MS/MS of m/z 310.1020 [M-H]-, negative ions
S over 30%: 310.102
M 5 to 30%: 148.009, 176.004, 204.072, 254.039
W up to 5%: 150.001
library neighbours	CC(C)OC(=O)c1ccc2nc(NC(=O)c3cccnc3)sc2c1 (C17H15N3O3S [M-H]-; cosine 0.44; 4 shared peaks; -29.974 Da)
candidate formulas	C17H17N3OS (+0.1 ppm), C9H19ClFN7S (-0.8 ppm), C13H20ClF2NO3 (-2.3 ppm), C11H20Cl2FN5 (+4.2 ppm); 16 CHNOPSFCl formulas within 5 ppm
formula	C17H17N3OS
smiles	CCC1CCc2c(sc(NC(=O)c3ccncc3)c2C#N)C1
instrument	Orbitrap ID-X
collision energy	NCE 20/60 merged
